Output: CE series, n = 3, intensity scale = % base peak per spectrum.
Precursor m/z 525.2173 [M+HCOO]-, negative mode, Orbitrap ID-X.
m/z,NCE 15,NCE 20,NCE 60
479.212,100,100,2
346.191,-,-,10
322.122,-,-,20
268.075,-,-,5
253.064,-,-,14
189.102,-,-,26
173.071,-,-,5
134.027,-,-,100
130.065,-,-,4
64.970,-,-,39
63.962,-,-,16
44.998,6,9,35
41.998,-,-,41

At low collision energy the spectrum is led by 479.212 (C26H31N4O3S-); at high energy, 134.027 (C4H8NO2S-) takes over.
fragments: 479.212 C26H31N4O3S-; 346.191 C22H24N3O-; 322.122 C15H20N3O3S-; 253.064 C11H13N2O3S-; 189.102 C11H13N2O-; 134.027 C4H8NO2S-; 64.970 HO2S-; 63.962 O2S-
formula: C26H32N4O3S
name: N-[2-(5-METHYL-1H-INDOL-3-YL)ETHYL]-4-(PYRROLIDIN-1-YL)-3-(PYRROLIDINE-1-SULFONYL)BENZAMIDE
smiles: Cc1ccc2[nH]cc(CCNC(=O)c3ccc(N4CCCC4)c(S(=O)(=O)N4CCCC4)c3)c2c1
